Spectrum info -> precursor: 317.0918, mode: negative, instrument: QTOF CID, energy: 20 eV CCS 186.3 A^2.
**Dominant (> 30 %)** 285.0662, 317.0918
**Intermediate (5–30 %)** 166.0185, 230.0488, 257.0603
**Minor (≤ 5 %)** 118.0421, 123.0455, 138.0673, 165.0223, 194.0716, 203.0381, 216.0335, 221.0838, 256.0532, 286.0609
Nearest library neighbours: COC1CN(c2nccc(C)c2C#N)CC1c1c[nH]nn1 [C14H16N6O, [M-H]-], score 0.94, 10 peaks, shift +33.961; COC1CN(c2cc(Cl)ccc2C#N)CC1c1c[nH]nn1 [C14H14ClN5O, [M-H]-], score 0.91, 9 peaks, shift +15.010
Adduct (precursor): [M-H]-
Calc. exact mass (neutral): 318.0996
Proposed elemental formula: C14H15ClN6O
Can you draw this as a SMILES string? COC1CN(c2nc(C)c(C#N)cc2Cl)CC1c1c[nH]nn1
